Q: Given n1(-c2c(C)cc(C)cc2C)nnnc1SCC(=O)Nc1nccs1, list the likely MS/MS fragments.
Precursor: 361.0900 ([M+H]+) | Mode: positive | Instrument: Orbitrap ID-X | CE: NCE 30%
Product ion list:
DOMINANT (over 30%): 144.9883,172.9832
INTERMEDIATE (5 to 30%): 117.9780,191.0633,205.0789
